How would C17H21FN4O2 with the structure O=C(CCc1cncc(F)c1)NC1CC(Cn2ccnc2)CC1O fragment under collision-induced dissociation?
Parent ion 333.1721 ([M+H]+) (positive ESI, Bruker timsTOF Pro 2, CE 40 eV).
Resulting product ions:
- +++ (> 30 %): 96.0818 [C6H10N+] 124.0567 [C7H7FN+] 152.0514 [C8H7FNO+] 169.0780 [C8H10FN2O+]
- ++ (5–30 %): 69.0463 [C3H5N2+] 77.0398 79.0556 81.0585 97.0656 [C6H9O+] 114.0920 [C6H12NO+] 265.1358 [C14H18FN2O2+] 333.1730 [C17H22FN4O2+]
